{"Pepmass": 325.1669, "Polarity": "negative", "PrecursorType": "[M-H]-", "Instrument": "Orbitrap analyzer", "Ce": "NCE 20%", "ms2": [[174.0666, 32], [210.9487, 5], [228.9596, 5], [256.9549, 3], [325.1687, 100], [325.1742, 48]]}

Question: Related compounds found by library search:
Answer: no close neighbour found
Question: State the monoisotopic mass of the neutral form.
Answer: 326.1743
Question: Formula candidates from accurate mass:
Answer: C18H22N4O2 (-0.3 ppm), C9H24FN8O2P (-0.6 ppm), C18H30OS2 (+1.1 ppm), C11H19FN10O (+4.4 ppm); 17 CHNOPSFCl formulas within 5 ppm
Question: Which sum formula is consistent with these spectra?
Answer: C18H22N4O2
Question: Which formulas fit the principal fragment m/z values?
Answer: 174.0666 C9H8N3O-
Question: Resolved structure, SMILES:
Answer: Cc1cc(C(=O)N2CCCC(C(=O)NC3CC3)C2)c2[nH]ncc2c1
